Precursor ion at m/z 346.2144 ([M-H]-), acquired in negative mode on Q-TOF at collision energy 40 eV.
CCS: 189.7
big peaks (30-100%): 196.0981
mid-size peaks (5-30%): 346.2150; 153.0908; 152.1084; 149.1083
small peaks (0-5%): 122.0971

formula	C19H29N3O3
smiles	Cn1nc(C2CCCC2)cc1C(=O)NCC1CCC(CC(=O)O)CC1
